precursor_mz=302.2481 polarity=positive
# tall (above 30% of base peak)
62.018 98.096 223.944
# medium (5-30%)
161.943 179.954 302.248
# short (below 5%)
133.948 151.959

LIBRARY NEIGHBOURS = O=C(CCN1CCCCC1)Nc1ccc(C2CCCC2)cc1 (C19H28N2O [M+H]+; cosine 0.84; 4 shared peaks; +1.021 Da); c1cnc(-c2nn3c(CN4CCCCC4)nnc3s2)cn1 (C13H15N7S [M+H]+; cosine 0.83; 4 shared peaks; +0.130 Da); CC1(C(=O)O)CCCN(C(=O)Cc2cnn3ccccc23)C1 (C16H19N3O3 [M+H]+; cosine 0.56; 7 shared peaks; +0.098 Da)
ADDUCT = [M+H]+
FORMULA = C20H31NO
CLASS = Organic nitrogen compounds > Organonitrogen compounds > Amines
GROUPS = alcohol, tertiary amine, benzene ring, piperidine
NAME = trihexyphenidyl
SMILES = OC(CCN1CCCCC1)(c1ccccc1)C1CCCCC1
INSTRUMENT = Orbitrap ID-X
COLLISION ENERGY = NCE 20%
